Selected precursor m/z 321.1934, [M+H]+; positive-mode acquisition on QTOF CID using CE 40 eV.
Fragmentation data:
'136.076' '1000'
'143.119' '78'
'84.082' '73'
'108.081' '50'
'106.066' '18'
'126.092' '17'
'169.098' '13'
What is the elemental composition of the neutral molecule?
C16H24N4O3
Structure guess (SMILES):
CC(=O)NC1CCCN(C(=O)NCc2ccc(C)n(C)c2=O)C1
